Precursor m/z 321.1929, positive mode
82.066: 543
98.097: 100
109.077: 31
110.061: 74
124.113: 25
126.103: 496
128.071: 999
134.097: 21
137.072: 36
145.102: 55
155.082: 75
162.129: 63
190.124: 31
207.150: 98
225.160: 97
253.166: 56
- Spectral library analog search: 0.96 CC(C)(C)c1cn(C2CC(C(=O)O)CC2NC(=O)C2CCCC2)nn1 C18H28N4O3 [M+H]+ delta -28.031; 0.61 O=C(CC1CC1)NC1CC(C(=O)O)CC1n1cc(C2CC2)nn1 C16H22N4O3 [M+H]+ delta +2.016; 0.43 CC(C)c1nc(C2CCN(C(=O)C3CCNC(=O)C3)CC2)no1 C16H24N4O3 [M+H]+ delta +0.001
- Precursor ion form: [M+H]+
- Formula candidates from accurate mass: C13H25FN4O4 (-1.1 ppm), C16H24N4O3 (+2.4 ppm), C15H29ClN2O3 (-3.3 ppm), C15H28O7 (+6.6 ppm); 18 CHNOPSFCl formulas within 10 ppm
- Formula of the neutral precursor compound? C16H24N4O3
- Fragmentation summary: 128.071 C6H10NO2+, 126.103 C6H12N3+, 110.061 C6H8NO+, 98.097 C6H12N+, 82.066 C5H8N+
- Substructure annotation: carboxylic acid; amide
- Proposed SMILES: CC(C)(C)c1cn(C2CC(C(=O)O)CC2NC(=O)C2CC2)nn1
- Record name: (3S,4R)-3-(4-tert-butyl-1H-1,2,3-triazol-1-yl)-4-cyclopropaneamidocyclopentane-1-carboxylic acid
- Instrument: Bruker timsTOF Pro 2
- Which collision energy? 40 eV
- CCS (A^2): 175.5
